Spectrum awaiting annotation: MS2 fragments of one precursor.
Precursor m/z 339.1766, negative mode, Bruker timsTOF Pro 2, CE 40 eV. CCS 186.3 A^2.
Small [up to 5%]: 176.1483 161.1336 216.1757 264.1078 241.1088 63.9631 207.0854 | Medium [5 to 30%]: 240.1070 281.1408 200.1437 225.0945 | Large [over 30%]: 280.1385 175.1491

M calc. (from [M-H]-): 339.1766 + 1.0073 = 340.1839 Da
Of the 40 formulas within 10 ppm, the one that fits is C17H28N2O3S (+5.3 ppm, RDBE 5).
Diagnostic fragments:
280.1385 C15H22NO2S-, loss of C2H5NO
240.1070 C12H18NO2S-, loss of C5H9NO
225.0945 C12H17O2S-, loss of C5H10N2O
With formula C17H28N2O3S, the structure that explains the spectrum is Cc1cc(C(C)(C)C)cc(C)c1S(=O)(=O)NC(C)(C)CC(N)=O.
